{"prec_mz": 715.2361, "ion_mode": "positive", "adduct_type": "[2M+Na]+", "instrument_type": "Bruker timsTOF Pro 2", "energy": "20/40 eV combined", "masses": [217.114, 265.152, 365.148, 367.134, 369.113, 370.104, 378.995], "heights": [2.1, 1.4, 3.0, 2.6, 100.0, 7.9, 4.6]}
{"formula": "C20H15FN4O", "smiles": "C1Cc2ccc(C#N)cc2N1C(=O)c1nn(-c2ccc(F)cc2)cc1C"}
